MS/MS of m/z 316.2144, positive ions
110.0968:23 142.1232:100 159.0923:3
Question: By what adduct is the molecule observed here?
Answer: [M+H]+
Question: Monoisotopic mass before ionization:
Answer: 315.2059
Question: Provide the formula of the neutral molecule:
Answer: C17H25N5O
Question: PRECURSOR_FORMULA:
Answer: C17H26N5O+
Question: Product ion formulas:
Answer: 142.1232 C8H16NO+; 110.0968 C7H12N+
Question: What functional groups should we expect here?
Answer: methoxy; tertiary amine; benzene ring; piperidine
Question: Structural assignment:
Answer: n1nc(CN2CCCC(COC)C2)n(-c2c(C)cccc2C)n1
Question: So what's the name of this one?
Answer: 1-{[1-(2,6-dimethylphenyl)-1H-1,2,3,4-tetrazol-5-yl]methyl}-3-(methoxymethyl)piperidine
Question: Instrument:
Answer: Bruker timsTOF Pro 2
Question: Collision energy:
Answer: 40 eV
